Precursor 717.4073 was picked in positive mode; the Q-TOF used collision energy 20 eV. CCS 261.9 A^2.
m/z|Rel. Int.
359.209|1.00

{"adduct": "[2M+H]+", "formula": "C19H26N4O3", "fragments": "359.209 C19H27N4O3+"}
